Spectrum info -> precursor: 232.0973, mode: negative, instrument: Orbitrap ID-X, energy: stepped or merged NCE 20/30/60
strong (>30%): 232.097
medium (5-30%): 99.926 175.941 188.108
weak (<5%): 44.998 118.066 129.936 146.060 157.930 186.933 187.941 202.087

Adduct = [M-H]-
Formula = C13H15NO3
Fragments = 202.087 C12H12NO2-, 188.108 C12H14NO-, 146.060 C9H8NO-, 118.066 C8H8N-, 44.998 CHO2-
Smiles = c1cccc(C(C)N2CC(C(=O)O)CC2=O)c1
